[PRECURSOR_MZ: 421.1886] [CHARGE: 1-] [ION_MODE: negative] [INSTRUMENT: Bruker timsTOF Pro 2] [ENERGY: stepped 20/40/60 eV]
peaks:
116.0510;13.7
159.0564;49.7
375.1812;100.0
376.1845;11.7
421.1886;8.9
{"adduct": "[M+HCOO]-", "candidate_formulas": "C22H24N4O2 (+1.3 ppm), C14H29ClN8S (-5.4 ppm), C20H23F3N4 (+7.8 ppm); 71 CHNOPSFCl formulas within 10 ppm", "formula": "C22H24N4O2", "fragments": "375.1812 C22H23N4O2-; 159.0564 C9H7N2O-; 116.0510 C8H6N-", "neutral_losses": "CH2O2 (formic acid from the adduct) to 375.1812", "smiles": "NC(=O)c1cn(CC(=O)N2CCCCCC2c2ccncc2)c2ccccc12"}
